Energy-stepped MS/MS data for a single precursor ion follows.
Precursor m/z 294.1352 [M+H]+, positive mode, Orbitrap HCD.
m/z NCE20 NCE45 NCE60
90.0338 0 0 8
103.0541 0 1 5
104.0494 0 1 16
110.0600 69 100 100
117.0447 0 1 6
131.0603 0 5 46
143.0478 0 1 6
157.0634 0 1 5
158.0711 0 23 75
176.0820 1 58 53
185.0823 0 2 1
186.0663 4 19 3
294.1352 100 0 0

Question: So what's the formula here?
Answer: C16H15N5O
Question: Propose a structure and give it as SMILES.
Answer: Cc1cc(NC(=O)c2cncc(-c3cnn(C)c3)c2)ccn1
